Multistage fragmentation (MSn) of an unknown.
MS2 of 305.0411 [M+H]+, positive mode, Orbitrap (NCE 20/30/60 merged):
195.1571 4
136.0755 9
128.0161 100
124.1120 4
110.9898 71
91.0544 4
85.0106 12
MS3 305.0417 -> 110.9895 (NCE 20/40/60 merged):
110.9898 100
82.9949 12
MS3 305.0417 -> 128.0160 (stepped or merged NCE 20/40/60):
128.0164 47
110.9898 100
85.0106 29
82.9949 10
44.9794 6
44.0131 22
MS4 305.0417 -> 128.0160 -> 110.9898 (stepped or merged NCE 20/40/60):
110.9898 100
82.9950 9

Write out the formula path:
C14H13N2O2S2+ -(C9H10N2OS)-> C5H3OS+
C14H13N2O2S2+ -(C9H7NOS)-> C5H6NOS+ -(H3N)-> C5H3OS+
Which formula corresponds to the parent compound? C14H12N2O2S2
Resolved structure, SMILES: CC(=O)c1cccc(NC(=S)NC(=O)c2cccs2)c1
